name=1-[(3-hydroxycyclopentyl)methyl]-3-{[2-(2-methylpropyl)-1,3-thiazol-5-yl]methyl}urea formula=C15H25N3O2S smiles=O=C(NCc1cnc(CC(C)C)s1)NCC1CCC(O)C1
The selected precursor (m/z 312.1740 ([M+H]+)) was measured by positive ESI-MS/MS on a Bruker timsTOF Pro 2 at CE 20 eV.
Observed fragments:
81.070 2 "C6H9+"; 98.097 5 "C6H12N+"; 116.108 10 "C6H14NO+"; 142.069 78 "C7H12NS+"; 154.069 19 "C8H12NS+"; 159.113 3 "C7H15N2O2+"; 171.095 2 "C8H15N2S+"; 197.075 25 "C9H13N2OS+"
294.164 14 "C15H24N3OS+"; 312.175 100 "C15H26N3O2S+"
